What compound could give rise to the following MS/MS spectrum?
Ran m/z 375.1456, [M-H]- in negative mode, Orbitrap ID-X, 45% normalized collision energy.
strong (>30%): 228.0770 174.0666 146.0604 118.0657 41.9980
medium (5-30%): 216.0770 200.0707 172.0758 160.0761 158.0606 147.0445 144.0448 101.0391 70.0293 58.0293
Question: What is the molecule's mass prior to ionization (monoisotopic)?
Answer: 376.1535
Question: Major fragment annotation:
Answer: 228.0770 C12H10N3O2-; 174.0666 C9H8N3O-; 146.0604 C9H8NO-; 118.0657 C8H8N-; 41.9980 CNO-
Question: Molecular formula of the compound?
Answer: C21H20N4O3
Question: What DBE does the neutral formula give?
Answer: 14
Question: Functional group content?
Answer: amide, lactam, benzene ring, pyrazole
Question: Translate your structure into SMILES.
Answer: O=C(CCC1Cc2ccccc2NC1=O)Nc1c(-c2ccccc2)[nH][nH]c1=O
